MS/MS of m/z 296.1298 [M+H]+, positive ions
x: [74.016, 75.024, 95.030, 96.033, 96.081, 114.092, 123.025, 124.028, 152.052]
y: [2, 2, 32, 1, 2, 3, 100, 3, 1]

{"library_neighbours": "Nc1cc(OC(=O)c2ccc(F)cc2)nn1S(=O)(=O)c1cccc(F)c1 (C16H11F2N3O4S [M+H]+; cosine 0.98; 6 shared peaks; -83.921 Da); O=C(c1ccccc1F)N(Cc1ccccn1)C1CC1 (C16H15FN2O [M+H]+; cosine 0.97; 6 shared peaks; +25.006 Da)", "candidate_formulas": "C15H18FNO4 (+1.8 ppm), C13H20F3NOS (+2.6 ppm), C10H21N3O5S (+7.9 ppm); 26 CHNOPSFCl formulas within 10 ppm", "formula": "C15H18FNO4", "groups": "carboxylic acid, amide, benzene ring, aryl fluoride", "smiles": "O=C(O)CCN(CC1CCCO1)C(=O)c1cccc(F)c1", "instrument": "Bruker timsTOF Pro 2", "collision_energy": "40 eV", "ccs": "163.0"}
